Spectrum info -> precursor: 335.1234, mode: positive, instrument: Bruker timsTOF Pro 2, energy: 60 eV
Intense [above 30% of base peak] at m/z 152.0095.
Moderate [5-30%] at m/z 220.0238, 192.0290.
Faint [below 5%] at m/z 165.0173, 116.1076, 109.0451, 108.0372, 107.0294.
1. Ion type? [M+H]+
2. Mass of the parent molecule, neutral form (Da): 334.1151
3. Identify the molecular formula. C17H19FN2O2S
4. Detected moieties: amide; benzene ring; morpholine; thiazole; aryl fluoride
5. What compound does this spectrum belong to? 1-(2,2-dimethylmorpholin-4-yl)-2-[4-(4-fluorophenyl)-1,3-thiazol-2-yl]ethan-1-one
6. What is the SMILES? CC1(C)CN(C(=O)Cc2nc(-c3ccc(F)cc3)cs2)CCO1
